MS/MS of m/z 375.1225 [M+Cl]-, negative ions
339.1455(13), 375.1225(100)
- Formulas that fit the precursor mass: C15H24ClF3N2O (+0.5 ppm), C18H20N4O3 (-1.3 ppm), C12H21N8O2P (+1.7 ppm), C13H29ClN4S2 (+2.6 ppm), C12H26Cl2N6O (-4.2 ppm); 26 CHNOPSFCl formulas within 5 ppm
- MolecularFormula: C18H20N4O3
- What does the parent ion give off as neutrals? ClH (hydrogen chloride) to 339.1455
- State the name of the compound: 2-(3,5-dimethyl-1,2-oxazol-4-yl)-N-{2-hydroxy-2-[4-(1H-pyrazol-1-yl)phenyl]ethyl}acetamide
- Give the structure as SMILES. Cc1noc(C)c1CC(=O)NCC(O)c1ccc(-n2cccn2)cc1
- Instrument: Orbitrap ID-X
- Collision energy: merged NCE 15/20/60
